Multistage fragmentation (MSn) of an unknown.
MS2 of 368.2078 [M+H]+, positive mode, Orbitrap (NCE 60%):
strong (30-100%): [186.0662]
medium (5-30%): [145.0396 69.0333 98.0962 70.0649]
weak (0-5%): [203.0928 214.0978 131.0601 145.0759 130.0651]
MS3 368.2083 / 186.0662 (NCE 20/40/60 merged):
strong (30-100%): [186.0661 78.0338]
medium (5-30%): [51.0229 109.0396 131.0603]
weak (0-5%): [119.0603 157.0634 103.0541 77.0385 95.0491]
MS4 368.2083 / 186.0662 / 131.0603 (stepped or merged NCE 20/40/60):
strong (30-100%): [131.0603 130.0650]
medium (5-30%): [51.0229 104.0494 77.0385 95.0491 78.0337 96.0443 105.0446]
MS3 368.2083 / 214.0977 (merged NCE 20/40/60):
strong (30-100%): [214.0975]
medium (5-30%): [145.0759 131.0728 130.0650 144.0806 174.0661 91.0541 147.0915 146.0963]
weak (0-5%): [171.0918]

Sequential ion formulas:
C20H26N5O2+, minus C10H18N2O gives C10H8N3O+, minus C2HNO gives C8H7N2+
C20H26N5O2+, minus C8H14N2O gives C12H12N3O+
1. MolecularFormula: C20H25N5O2
2. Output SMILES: Cc1c(C(=O)NC2CCN(C(=O)C3CC3)CC2C)cnn1-c1ccncc1
3. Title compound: N-(1-cyclopropanecarbonyl-3-methylpiperidin-4-yl)-5-methyl-1-(pyridin-4-yl)-1H-pyrazole-4-carboxamide
